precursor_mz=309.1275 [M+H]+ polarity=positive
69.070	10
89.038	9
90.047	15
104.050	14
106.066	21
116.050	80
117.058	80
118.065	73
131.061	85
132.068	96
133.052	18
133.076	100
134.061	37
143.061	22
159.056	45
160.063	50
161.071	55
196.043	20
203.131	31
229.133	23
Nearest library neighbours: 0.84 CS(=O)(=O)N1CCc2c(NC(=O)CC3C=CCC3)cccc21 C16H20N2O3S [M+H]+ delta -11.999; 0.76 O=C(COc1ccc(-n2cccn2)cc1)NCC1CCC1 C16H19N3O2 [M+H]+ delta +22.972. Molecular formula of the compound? C15H20N2O3S. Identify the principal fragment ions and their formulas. 133.076 C8H9N2+, 132.068 C8H8N2+, 131.061 C8H7N2+, 117.058 C8H7N+, 116.050 C8H6N+. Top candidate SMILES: S(C)(=O)(=O)N1CCc2c(NC(=O)C(C)C3CC3)cccc21. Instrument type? Bruker timsTOF Pro 2. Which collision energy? 40 eV. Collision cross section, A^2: 174.4.
